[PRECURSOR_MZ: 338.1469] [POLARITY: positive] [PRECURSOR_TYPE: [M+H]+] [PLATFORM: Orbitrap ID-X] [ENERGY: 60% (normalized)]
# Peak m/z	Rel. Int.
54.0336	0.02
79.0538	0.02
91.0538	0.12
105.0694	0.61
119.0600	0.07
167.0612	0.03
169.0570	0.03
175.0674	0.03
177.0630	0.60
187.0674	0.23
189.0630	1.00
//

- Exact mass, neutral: 337.1402
- What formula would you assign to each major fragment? 189.0630 C8H8F3N2+, 177.0630 C7H8F3N2+, 105.0694 C8H9+
- m/z 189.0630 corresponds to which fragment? C8H8F3N2+
- What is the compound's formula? C17H18F3N3O
- Functional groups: amide, benzene ring, pyrimidine, trifluoromethyl
- Suggested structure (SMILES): Cc1cc(C(F)(F)F)nc(CCNC(=O)CCc2ccccc2)n1
